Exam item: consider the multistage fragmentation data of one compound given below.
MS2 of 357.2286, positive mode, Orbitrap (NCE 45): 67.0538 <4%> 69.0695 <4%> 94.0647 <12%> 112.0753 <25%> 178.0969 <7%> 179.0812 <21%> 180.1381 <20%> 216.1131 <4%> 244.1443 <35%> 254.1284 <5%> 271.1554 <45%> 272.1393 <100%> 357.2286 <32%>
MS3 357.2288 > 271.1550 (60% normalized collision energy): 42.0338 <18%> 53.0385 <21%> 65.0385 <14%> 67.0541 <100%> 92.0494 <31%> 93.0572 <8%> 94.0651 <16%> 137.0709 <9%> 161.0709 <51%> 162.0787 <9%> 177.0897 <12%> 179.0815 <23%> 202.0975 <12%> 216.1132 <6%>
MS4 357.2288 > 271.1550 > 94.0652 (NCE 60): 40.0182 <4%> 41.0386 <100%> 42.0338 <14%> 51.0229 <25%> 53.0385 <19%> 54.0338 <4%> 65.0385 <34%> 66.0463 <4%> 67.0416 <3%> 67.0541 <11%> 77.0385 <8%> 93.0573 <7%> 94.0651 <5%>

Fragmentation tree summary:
C20H29N4O2+ -(C5H10O)-> C15H19N4O+ -(C9H11N3O)-> C6H8N+
{"adduct": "[M+H]+", "formula": "C20H28N4O2", "class": "Furo2,3-dpyrimidines", "smiles": "Cc1nc(N2CCCC(C(=O)NC3CCCC3)C2)c2c(C)c(C)oc2n1", "name": "N-CYCLOPENTYL-1-{2,5,6-TRIMETHYLFURO[2,3-D]PYRIMIDIN-4-YL}PIPERIDINE-3-CARBOXAMIDE"}
